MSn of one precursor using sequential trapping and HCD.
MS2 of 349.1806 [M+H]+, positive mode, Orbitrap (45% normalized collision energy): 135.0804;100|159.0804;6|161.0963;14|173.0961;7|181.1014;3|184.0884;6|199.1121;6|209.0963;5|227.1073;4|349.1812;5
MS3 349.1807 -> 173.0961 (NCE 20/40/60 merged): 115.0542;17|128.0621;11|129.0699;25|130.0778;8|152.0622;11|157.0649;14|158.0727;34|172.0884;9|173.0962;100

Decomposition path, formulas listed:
C23H25O3+ -(C11H12O2)-> C12H13O+
Chemical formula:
C23H24O3
Structure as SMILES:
Cc1cc(C=C2CCC(=Cc3cc(C)c(O)c(C)c3)C2=O)cc(C)c1O
Library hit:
Pentagamavunon-1
